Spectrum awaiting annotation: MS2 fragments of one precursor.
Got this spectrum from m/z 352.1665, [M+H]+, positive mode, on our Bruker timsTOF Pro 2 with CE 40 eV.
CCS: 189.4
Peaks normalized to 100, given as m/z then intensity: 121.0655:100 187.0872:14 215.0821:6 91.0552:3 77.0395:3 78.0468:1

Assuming [M+H]+, what neutral mass results? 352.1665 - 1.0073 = 351.1592 Da.
Candidate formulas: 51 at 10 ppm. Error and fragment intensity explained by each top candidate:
C17H22FN3O4 -0.6 ppm, 100%
C13H21N9OS +0.7 ppm, 100%
C20H21N3O3 +2.7 ppm, 100%
Tie-break: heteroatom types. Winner C20H21N3O3 (+2.7 ppm, RDBE 12); runner-up C17H22FN3O4 needs more element kinds.
Explained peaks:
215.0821 C12H11N2O2+, loss of C8H11NO
187.0872 C11H11N2O+, loss of C9H11NO2
121.0655 C8H9O+, loss of C12H13N3O2; methoxybenzyl
Answer: N-[(4-methoxyphenyl)methyl]-4-(4-oxo-3,4-dihydroquinazolin-2-yl)butanamide; C20H21N3O3; COc1ccc(CNC(=O)CCCc2nc3ccccc3c(=O)[nH]2)cc1
